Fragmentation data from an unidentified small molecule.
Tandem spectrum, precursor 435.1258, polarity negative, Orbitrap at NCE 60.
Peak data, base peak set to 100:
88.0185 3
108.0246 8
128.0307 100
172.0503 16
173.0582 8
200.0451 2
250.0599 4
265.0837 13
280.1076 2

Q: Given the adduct [M-H]-, what is the neutral mass? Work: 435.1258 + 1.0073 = 436.1331 Da.
130 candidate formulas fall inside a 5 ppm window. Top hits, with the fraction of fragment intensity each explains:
C16H15F3N10O2 -0.2 ppm, 100%
C18H21FN6O4S +0.4 ppm, 100%
C13H19ClF6N8 +1.2 ppm, 100%
C23H18F2N4O3 -3.7 ppm, 100%
Fragment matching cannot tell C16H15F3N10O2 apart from C23H18F2N4O3; the correct formula is C23H18F2N4O3 (-3.7 ppm, RDBE 16).
Peak-by-peak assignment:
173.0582 C9H7N3O-, loss of C14H10F2NO2
172.0503 C9H6N3O-, loss of C14H11F2NO2
128.0307 C6H4F2N-, loss of C17H13N3O3
108.0246 C6H3FN-, loss of C17H14FN3O3
88.0185 C6H2N-, loss of C17H15F2N3O3
Parts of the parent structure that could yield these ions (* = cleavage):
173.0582 *Nc1ccc2nc(C)n(*)c(=O)c2c1
172.0503 *Nc1ccc2nc(C)n(*)c(=O)c2c1
128.0307 *Nc1cc(F)ccc1F
Taken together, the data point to 1-(2,5-Difluorophenyl)-3-(3-(4-methoxyphenyl)-2-methyl-4-oxo-3,4-dihydroquinazolin-6-yl)urea (C23H18F2N4O3; COc1ccc(-n2c(C)nc3ccc(NC(=O)Nc4cc(F)ccc4F)cc3c2=O)cc1).
